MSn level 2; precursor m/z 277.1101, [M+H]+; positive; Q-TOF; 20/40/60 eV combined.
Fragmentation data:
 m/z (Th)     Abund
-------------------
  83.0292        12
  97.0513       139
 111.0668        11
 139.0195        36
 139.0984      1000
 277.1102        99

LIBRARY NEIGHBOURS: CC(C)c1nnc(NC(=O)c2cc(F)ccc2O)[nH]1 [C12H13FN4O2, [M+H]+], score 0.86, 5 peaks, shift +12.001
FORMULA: C13H13FN4O2
FRAGMENTS: 139.0195 C7H4FO2+; 97.0513 C3H5N4+
SMILES: O=C(Nc1nnc2n1CCCC2)c1c(O)cccc1F
